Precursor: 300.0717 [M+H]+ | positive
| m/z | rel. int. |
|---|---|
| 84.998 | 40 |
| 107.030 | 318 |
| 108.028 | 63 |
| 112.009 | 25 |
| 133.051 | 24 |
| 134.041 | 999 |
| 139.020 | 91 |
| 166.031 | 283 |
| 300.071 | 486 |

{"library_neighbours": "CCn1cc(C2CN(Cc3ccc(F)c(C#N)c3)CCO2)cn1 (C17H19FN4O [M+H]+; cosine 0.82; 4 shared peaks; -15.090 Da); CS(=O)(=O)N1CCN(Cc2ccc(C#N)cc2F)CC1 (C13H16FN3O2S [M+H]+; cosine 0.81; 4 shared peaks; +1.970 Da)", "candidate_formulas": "C9H13F3N3O3P (-0.8 ppm), C14H10FN5S (+1.1 ppm), C13H12ClF2N3O (+2.4 ppm), C6H14F4N3O4P (-4.6 ppm), C10H16ClF2N3OS (-8.8 ppm); 46 CHNOPSFCl formulas within 10 ppm", "formula": "C14H10FN5S", "groups": "nitrile; thioether; benzene ring; pyrazole; pyrimidine; aryl fluoride", "smiles": "c12cnn(C)c1ncnc2SCc1cc(C#N)ccc1F", "instrument": "Bruker timsTOF Pro 2", "collision_energy": "stepped 20/40/60 eV", "ccs": "166.8"}
